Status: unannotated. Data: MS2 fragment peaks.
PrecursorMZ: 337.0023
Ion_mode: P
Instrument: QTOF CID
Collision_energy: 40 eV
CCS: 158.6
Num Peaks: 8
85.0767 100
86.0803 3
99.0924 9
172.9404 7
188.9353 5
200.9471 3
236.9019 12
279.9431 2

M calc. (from [M+H]+): 337.0023 - 1.0073 = 335.9950 Da
The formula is C11H14BrFN2O2S (+2.0 ppm, RDBE 5).
Consistent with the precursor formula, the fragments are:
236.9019 C6H3BrFO2S+, loss of C5H12N2
172.9404 C6H3BrF+, loss of C5H12N2O2S
99.0924 C5H11N2+, loss of C6H4BrFO2S
85.0767 C4H9N2+, loss of C7H6BrFO2S
Assign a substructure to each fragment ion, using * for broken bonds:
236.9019 *S(=O)(=O)c1c(F)cccc1Br
172.9404 *c1c(F)cccc1Br
99.0924 *N1CCNCC1C
85.0767 *C1CNCCN1*
Note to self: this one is CC1CNCCN1S(=O)(=O)c1c(F)cccc1Br, C11H14BrFN2O2S.
